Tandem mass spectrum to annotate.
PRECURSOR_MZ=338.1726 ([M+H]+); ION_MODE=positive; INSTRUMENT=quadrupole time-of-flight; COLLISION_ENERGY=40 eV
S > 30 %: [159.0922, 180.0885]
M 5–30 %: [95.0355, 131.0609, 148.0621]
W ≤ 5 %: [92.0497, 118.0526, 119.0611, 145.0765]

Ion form [M+H]+; neutral M computed as 338.1726 - 1.0073 = 337.1653.
Considering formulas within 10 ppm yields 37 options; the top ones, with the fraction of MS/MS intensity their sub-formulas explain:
C17H19N7O +0.6 ppm, 100%
C14H20FN7O2 -2.8 ppm, 100%
C15H24N5O2P -4.3 ppm, 100%
C16H24ClN5O -4.8 ppm, 100%
Result: C17H19N7O (+0.6 ppm, RDBE 12). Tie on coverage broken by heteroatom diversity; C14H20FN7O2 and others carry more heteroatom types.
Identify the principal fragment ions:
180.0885 C7H10N5O+, loss of C10H10N2
159.0922 C10H11N2+, loss of C7H9N5O
148.0621 C6H6N5+, loss of C11H14N2O
131.0609 C8H7N2+, loss of C9H13N5O
Structural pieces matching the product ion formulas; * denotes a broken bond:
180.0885 *Nc1cc(COC)nc2ncnn12
159.0922 *C(CC)c1nc2ccccc2[nH]1
148.0621 *Cc1cc(N*)n2ncnc2n1
131.0609 *C(*)c1nc2ccccc2[nH]1
Note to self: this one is CCC(Nc1cc(COC)nc2ncnn12)c1nc2ccccc2[nH]1, C17H19N7O.
